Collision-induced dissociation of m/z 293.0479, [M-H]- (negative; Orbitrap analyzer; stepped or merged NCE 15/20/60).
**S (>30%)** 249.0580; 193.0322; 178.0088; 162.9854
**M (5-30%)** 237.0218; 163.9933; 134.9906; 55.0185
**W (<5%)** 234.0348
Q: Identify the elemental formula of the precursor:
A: C14H13O5S-
Q: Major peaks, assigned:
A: 249.0580 C13H13O3S-, 237.0218 C11H9O4S-, 234.0348 C12H10O3S-, 193.0322 C10H9O2S-, 178.0088 C9H6O2S-, 55.0185 C3H3O-
Q: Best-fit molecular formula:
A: C14H14O5S
Q: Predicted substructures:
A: carboxylic acid; ketone; methoxy; benzene ring; thiophene
Q: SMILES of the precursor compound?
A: C(CC(=O)c1cc2cc(OC)c(OC)cc2s1)C(=O)O
Q: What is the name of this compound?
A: MSA-2
